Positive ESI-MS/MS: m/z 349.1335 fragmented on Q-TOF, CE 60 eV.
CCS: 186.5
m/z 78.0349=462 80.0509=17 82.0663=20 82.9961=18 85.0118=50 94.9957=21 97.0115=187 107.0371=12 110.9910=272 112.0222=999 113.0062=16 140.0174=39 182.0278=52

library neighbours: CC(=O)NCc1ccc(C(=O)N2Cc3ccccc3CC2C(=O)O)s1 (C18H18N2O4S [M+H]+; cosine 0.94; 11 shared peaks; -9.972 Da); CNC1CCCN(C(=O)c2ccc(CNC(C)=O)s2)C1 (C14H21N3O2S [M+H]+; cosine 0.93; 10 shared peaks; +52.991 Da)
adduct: [M+H]+
candidate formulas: C16H20N4O3S (+1.8 ppm), C8H16F4N8O3 (-5.5 ppm), C12H22F2O9 (+8.7 ppm); 88 CHNOPSFCl formulas within 10 ppm
formula: C16H20N4O3S
precursor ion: C16H21N4O3S+
fragments: 112.0222 C5H6NS+, 110.9910 C5H3OS+, 78.0349 C5H4N+
smiles: CC(=O)NCc1ccc(C(=O)N2CCC(c3nc(C)no3)CC2)s1
